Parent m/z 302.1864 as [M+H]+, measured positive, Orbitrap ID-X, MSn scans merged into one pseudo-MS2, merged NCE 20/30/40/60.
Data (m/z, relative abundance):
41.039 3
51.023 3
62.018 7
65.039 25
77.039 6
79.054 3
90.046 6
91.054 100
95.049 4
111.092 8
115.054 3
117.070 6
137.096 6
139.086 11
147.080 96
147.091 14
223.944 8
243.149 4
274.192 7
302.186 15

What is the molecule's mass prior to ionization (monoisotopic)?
301.1790
Chemical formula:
C17H23N3O2
Fragment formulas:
147.080 C10H11O+, 91.054 C7H7+, 65.039 C5H5+
What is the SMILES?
CCCc1ccc(C(=O)N2CC(N3CCNC(=O)C3)C2)cc1
